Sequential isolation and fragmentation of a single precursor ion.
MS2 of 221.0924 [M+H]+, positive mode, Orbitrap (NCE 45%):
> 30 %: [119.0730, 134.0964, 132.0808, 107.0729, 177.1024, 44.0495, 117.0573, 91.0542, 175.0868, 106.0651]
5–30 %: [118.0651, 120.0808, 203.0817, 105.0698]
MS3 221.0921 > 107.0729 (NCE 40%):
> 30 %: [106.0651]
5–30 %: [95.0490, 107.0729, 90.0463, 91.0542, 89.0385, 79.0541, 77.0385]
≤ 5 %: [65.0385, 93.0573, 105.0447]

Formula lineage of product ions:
C11H13N2O3+ -(C4H4NO3)-> C7H9N+
Formula: C11H12N2O3
Smiles: Cc1cc(C(=O)O)ccc1N1CCNC1=O
